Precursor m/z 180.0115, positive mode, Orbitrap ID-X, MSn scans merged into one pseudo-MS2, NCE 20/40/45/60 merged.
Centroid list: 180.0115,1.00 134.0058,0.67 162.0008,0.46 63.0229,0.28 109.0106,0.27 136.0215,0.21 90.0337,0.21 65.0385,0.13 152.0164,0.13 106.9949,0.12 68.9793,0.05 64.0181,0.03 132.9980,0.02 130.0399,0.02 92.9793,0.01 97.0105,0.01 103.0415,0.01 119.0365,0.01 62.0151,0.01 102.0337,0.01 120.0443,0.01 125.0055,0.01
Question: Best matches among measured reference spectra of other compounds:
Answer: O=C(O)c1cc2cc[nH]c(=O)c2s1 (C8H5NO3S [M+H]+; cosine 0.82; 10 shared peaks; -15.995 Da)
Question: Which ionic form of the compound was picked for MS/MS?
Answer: [M+H]+
Question: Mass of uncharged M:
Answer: 179.0041
Question: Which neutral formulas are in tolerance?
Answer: C8H5NO2S (+0.7 ppm)
Question: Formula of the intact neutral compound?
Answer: C8H5NO2S
Question: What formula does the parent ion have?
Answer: C8H6NO2S+
Question: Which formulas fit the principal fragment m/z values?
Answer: 162.0008 C8H4NOS+, 152.0164 C7H6NOS+, 136.0215 C7H6NS+, 134.0058 C7H4NS+
Question: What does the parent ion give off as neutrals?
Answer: H2O (water) to 162.0008, CO (carbon monoxide) to 152.0164, CO2 (carbon dioxide) to 136.0215, CH2O2 (formic acid (or H2O + CO)) to 134.0058
Question: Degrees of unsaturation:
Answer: 7
Question: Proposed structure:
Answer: O=C(O)c1cccc2cnsc12
